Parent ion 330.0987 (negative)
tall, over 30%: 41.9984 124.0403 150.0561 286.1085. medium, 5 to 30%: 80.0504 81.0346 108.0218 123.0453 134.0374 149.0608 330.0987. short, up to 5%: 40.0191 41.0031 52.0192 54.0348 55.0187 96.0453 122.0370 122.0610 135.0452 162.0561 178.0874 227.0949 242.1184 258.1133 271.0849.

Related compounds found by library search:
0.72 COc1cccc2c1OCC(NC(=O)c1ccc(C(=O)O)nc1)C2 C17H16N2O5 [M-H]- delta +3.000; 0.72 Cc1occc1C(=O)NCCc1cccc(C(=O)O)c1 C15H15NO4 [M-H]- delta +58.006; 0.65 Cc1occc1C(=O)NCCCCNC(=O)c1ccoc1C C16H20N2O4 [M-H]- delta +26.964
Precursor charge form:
[M-H]-
From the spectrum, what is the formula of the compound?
C17H17NO6
Do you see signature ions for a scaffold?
41.9984 = cyanate
Functional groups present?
carboxylic acid, amide, methoxy, benzene ring, furan
Top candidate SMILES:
COc1cccc2c1OCC(NC(=O)c1cc(C)c(C(=O)O)o1)C2
Which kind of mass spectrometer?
Orbitrap ID-X, MSn scans merged into one pseudo-MS2
CE:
NCE 15/20/40/60 merged
